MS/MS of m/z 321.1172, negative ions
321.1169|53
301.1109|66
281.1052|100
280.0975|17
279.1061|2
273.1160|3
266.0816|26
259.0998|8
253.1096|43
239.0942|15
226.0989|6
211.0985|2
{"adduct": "[M-H]-", "formula": "C15H16F2N4O2", "smiles": "CC(=O)Nc1cc(C(=O)Nc2cnn(C)c2C(F)F)ccc1C", "name": "N-[5-(difluoromethyl)-1-methyl-1H-pyrazol-4-yl]-3-acetamido-4-methylbenzamide", "instrument": "Bruker timsTOF Pro 2", "collision_energy": "20 eV", "ccs": "179.2"}
